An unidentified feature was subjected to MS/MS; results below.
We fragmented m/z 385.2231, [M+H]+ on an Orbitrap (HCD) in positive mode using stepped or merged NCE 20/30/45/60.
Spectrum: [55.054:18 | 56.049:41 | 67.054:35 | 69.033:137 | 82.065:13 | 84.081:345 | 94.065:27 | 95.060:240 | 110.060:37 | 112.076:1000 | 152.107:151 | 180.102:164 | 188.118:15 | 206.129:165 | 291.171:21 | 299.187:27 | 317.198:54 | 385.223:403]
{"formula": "C21H28N4O3", "smiles": "O=C(Nc1ccccn1)C1CCN(C(=O)C2CCN(C(=O)C3CC3)CC2)CC1"}
